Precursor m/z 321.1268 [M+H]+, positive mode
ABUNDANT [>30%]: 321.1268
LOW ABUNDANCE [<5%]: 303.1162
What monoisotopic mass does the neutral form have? 320.1197. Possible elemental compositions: C14H14F2N6O (-0.6 ppm), C19H16F4 (+2.2 ppm), C11H21ClN6OS (+2.9 ppm); 29 CHNOPSFCl formulas within 5 ppm. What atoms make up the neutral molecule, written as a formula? C14H14F2N6O. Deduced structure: Cn1ncc2c(NCCO)nc(Nc3ccc(F)c(F)c3)nc21. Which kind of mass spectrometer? Orbitrap ID-X. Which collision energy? 20% (normalized).
